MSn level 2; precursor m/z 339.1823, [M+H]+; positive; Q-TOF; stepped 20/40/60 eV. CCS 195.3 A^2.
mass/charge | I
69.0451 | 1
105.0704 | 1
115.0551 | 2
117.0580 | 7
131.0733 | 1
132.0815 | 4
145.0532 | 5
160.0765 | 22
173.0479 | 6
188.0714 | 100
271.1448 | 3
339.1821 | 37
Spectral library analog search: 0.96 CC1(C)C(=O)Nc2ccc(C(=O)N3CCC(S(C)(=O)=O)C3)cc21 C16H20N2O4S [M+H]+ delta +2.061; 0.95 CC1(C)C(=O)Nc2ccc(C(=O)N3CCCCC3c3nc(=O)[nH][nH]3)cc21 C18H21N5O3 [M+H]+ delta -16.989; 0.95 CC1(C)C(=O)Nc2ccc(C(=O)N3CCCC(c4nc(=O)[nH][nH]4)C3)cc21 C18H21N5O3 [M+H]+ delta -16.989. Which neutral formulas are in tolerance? C16H23FN4O3 (-1.2 ppm), C19H22N4O2 (+2.2 ppm), C11H23F5N4O2 (+2.7 ppm), C15H28ClFN2O3 (-6.6 ppm), C17H21F3N4 (+9.4 ppm); 38 CHNOPSFCl formulas within 10 ppm. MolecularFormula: C19H22N4O2. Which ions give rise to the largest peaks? 271.1448 C16H19N2O2+, 188.0714 C11H10NO2+, 160.0765 C10H10NO+, 132.0815 C9H10N+, 117.0580 C8H7N+. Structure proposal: CC1(C)C(=O)Nc2ccc(C(=O)N3CCC(n4ccnc4)CC3)cc21. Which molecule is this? 5-[4-(1H-imidazol-1-yl)piperidine-1-carbonyl]-3,3-dimethyl-2,3-dihydro-1H-indol-2-one.
